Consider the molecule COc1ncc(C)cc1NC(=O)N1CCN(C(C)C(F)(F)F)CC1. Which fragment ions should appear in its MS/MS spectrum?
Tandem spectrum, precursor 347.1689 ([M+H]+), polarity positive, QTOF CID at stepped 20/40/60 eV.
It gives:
Dominant [>30%] | 150.0430 [C7H6N2O2+] 165.0668 [C8H9N2O2+]
Intermediate [5-30%] | 183.1112 [C7H14F3N2+] 347.1693 [C15H22F3N4O2+]
Minor [<5%] | 105.0454 106.0528 [C6H6N2+] 133.0400 [C7H5N2O+] 137.0714 [C7H9N2O+] 140.0689 [C5H9F3N+]
Collision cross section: 186.0
